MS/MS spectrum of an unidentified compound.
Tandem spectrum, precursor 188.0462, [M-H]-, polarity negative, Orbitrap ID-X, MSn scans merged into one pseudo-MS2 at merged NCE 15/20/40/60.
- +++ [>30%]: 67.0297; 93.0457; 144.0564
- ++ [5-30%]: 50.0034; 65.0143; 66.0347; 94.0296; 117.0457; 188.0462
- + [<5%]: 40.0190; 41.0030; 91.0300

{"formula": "C9H7N3O2", "smiles": "c1(-n2cccn2)ccc(C(=O)O)cn1", "name": "6-(1H-pyrazol-1-yl)nicotinic acid"}
